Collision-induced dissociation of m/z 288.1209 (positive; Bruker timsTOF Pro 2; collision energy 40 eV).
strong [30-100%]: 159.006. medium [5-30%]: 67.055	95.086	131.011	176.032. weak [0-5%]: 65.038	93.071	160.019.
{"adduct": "[M+H]+", "candidate_formulas": "C14H16F3NO2 (+1.1 ppm), C11H17F4NO3 (-2.9 ppm), C10H23FNO3PS (+5.6 ppm), C9H17N7O2S (-9.8 ppm); 31 CHNOPSFCl formulas within 10 ppm", "formula": "C14H16F3NO2", "fragments": "176.032 C7H5F3NO+; 159.006 C7H2F3O+; 131.011 C6H2F3+; 95.086 C7H11+; 67.055 C5H7+", "groups": "amide, alcohol, benzene ring, aryl fluoride", "smiles": "O=C(NCC(O)C1CCCC1)c1cc(F)c(F)c(F)c1"}
